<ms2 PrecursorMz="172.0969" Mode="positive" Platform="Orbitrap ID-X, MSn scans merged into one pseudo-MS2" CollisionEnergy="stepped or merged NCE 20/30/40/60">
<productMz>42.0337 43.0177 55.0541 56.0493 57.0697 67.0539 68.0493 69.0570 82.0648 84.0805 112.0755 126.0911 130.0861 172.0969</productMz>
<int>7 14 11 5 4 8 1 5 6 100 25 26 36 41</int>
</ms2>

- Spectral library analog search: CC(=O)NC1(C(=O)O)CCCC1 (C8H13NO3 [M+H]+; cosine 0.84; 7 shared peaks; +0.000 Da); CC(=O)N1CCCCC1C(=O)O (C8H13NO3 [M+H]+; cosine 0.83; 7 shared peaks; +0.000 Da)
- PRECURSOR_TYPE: [M+H]+
- What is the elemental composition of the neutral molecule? C8H13NO3
- Does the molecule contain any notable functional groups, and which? carboxylic acid; amide; pyrrolidine
- SMILES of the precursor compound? CC(=O)N1CCC(C)(C(=O)O)C1
